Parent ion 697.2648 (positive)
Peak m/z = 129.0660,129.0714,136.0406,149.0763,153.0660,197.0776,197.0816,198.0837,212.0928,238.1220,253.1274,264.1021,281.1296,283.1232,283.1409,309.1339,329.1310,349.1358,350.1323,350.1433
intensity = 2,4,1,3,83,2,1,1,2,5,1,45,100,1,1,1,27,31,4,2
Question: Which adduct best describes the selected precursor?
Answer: [2M+H]+
Question: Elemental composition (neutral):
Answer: C18H18F2N2O3
Question: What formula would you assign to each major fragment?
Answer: 349.1358 C18H19F2N2O3+, 264.1021 C17H14NO2+, 153.0660 C7H9N2O2+, 149.0763 C10H10F+
Question: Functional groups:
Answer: amide, benzene ring, pyridine
Question: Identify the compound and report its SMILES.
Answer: Cn1ccc(C(=O)NC2CCCc3cc(OC(F)F)ccc32)cc1=O
Question: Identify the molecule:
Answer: N-[6-(difluoromethoxy)-1,2,3,4-tetrahydronaphthalen-1-yl]-1-methyl-2-oxo-1,2-dihydropyridine-4-carboxamide
Question: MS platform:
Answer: Bruker timsTOF Pro 2
Question: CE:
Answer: 60 eV
Question: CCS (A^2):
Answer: 253.7
